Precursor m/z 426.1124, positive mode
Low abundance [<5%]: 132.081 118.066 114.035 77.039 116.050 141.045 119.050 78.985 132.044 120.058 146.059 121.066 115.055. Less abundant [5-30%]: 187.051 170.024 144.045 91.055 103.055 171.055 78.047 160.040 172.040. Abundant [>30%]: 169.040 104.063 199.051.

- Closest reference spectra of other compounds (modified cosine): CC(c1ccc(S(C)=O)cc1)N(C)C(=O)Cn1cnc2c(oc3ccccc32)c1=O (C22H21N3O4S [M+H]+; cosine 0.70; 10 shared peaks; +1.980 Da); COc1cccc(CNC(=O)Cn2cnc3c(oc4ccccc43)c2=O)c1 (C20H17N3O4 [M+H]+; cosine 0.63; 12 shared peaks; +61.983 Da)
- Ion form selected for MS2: [M+H]+
- Composition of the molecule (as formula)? C21H19N3O5S
- Determine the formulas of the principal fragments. 199.051 C11H7N2O2+; 187.051 C10H7N2O2+; 170.024 C10H4NO2+; 169.040 C10H5N2O+; 104.063 C8H8+
- Resolved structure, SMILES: n1(CC(=O)NC(CS(C)(=O)=O)c2ccccc2)cnc2c(oc3ccccc32)c1=O
- Which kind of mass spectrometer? Bruker timsTOF Pro 2
- Collision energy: 60 eV
- Collision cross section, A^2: 200.7
